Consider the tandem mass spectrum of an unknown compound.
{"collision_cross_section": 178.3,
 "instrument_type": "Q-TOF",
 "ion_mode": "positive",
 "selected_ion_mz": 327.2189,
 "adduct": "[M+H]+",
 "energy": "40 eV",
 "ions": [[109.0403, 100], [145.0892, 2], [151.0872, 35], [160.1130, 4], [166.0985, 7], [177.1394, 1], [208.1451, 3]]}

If [M+H]+ is correct, the neutral compound is 327.2189 - 1.0073 = 326.2116 Da.
The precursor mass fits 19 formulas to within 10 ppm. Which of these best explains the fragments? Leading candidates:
C16H27FN4O2 -0.6 ppm, 100%
C17H31N2O2P -2.1 ppm, 94%
C18H31ClN2O -2.7 ppm, 90%
C19H26N4O +2.9 ppm, 100%
C16H30N4OS -7.4 ppm, 100%
Fragment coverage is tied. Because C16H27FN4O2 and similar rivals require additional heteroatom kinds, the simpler C19H26N4O is chosen (+2.9 ppm; RDBE 9).
Product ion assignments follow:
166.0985 C8H12N3O+, loss of C11H15N
160.1130 C11H14N+, loss of C8H13N3O
151.0872 C8H11N2O+, loss of C11H16N2
109.0403 C5H5N2O+, loss of C14H22N2
ID: Cc1c(C(=O)N2Cc3ccccc3N(C)CC2C)cnn1C(C)C  FORMULA: C19H26N4O
